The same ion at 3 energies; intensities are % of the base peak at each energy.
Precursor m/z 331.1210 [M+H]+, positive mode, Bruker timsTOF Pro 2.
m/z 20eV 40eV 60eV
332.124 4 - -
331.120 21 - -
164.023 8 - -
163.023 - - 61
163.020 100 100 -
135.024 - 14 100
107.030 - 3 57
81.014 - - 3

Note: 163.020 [C9H4FO2+] is the top peak at low CE, replaced by 135.024 [C8H4FO+] once the energy is high.
FRAGMENTS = 163.020 C9H4FO2+; 135.024 C8H4FO+; 107.030 C7H4F+
FORMULA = C16H15FN4O3
SMILES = Cn1ncnc1C1COCCN1C(=O)c1ccc(F)c2occc12
